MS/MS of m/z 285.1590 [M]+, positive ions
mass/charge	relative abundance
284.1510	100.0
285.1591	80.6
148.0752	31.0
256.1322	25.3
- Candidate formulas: C15H19N5O (+2.1 ppm), C15H27NS2 (+3.7 ppm), C13H24N3O2P (-3.7 ppm), C14H24ClN3O (-4.4 ppm); 7 CHNOPSFCl formulas within 5 ppm
- Elemental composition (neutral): C15H19N5O
- Which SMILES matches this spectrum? Cc1nnc(NC(=O)c2cccc(N(C)C)c2)n1C1CC1
- Instrument: Orbitrap ID-X
- Collision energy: NCE 20%
